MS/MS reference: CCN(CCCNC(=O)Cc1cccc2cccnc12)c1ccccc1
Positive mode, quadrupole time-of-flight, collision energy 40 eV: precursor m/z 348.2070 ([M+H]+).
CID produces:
TALL [> 30 %]: [142.0655 [C10H8N+] 170.0605 [C11H8NO+]]
MEDIUM [5–30 %]: [169.0765 [C11H9N2+] 227.1182 [C14H15N2O+]]
